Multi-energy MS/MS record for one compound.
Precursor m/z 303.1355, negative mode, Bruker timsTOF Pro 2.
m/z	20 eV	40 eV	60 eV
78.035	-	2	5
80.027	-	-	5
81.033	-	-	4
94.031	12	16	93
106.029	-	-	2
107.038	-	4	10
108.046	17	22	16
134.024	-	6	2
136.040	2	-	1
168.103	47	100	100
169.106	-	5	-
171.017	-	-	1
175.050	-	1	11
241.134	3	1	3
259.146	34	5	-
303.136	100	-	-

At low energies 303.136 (C16H19N2O4-) dominates the spectrum; 168.103 (C9H14NO2-) does so at high energies.
Q: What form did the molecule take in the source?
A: [M-H]-
Q: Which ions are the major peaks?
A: 259.146 C15H19N2O2-; 175.050 C9H7N2O2-; 168.103 C9H14NO2-; 108.046 C6H6NO-; 107.038 C6H5NO-; 94.031 C5H4NO-
Q: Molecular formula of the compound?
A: C16H20N2O4
Q: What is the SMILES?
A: O=C(O)C1CC2CCCCC2N1C(=O)Cn1ccccc1=O
